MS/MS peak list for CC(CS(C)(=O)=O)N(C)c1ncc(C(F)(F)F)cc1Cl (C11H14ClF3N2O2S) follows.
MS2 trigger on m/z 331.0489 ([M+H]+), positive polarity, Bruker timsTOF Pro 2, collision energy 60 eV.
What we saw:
strong [> 30 %]: 196.004 / 221.009 [C8H5ClF3N2+]
medium [5–30 %]: 141.026 / 146.022 [C6H3F3N+] / 161.033 / 168.991 / 175.049 / 179.983 [C6H2ClF3N+] / 181.998 [C6H4ClF3N+] / 209.010 [C7H5ClF3N2+] / 211.025 [C7H7ClF3N2+] / 235.025 [C9H7ClF3N2+] / 237.040 [C9H9ClF3N2+]
weak [≤ 5 %]: 114.011 [C5H5ClN+] / 148.037 [C6H5F3N+] / 176.056 / 191.019 / 195.006 / 201.063 [C9H8F3N2+] / 251.056 [C10H11ClF3N2+]
CCS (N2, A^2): 162.6
